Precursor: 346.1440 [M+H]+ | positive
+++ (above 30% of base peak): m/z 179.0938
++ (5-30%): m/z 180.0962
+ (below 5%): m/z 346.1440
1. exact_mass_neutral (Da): 345.1356
2. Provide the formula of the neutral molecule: C17H20ClN5O
3. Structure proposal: O=C(NCCc1nnc2n1CCC2)N1CCc2ccc(Cl)cc2C1
4. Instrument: Bruker timsTOF Pro 2
5. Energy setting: 20 eV
6. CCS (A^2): 187.9
